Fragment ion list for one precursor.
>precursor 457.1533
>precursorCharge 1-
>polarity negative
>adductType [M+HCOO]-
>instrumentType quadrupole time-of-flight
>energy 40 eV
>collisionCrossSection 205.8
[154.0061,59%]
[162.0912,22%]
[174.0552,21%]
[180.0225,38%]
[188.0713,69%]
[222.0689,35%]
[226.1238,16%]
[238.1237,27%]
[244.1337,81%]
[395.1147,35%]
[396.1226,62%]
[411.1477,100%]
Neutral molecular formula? C23H25ClN2O3
Translate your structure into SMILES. COc1cccc(C2(NC(=O)C3CCCN(C(=O)c4ccc(Cl)cc4)C3)CC2)c1
